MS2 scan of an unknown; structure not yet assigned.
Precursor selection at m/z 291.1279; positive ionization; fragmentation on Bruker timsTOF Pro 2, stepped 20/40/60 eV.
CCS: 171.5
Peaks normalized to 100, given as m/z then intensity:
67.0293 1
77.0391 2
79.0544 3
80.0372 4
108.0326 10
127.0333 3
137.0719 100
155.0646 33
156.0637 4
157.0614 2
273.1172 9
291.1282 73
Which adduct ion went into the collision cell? [M+H]+. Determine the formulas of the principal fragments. 155.0646 C7H11N2S+, 137.0719 C7H9N2O+, 108.0326 C5H4N2O+. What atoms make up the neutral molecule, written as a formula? C14H18N4OS. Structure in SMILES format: C1CCCc2sc(NC(=O)c3cc(CCC)n[nH]3)nc21.
